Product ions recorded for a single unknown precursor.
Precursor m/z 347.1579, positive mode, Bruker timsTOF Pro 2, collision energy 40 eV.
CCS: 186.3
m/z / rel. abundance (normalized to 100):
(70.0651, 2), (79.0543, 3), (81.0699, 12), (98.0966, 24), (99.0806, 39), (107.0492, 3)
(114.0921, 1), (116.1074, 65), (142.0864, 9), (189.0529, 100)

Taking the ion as [M+H]+, the neutral mass is 347.1579 - 1.0073 = 346.1506 Da.
The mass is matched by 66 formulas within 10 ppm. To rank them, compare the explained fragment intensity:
C16H21F3N2O3 +0.6 ppm, 100%
C14H18N8O3 +1.3 ppm, 100%
C11H19FN8O4 -2.0 ppm, 100%
C14H26N4O2S2 +2.6 ppm, 100%
No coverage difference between C16H21F3N2O3 and C14H18N8O3 was observed; formula = C16H21F3N2O3 (+0.6 ppm, RDBE 6).
Breaking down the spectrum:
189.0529 C9H8F3O+, loss of C7H14N2O2
116.1074 C6H14NO+, loss of C10H8F3NO2
99.0806 C6H11O+, loss of C10H11F3N2O2
98.0966 C6H12N+, loss of C10H10F3NO3
81.0699 C6H9+, loss of C10H13F3N2O3
The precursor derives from 2-(hydroxymethyl)-2-methyl-N-{[4-(2,2,2-trifluoroethoxy)phenyl]methyl}pyrrolidine-1-carboxamide (C16H21F3N2O3), SMILES CC1(CO)CCCN1C(=O)NCc1ccc(OCC(F)(F)F)cc1.
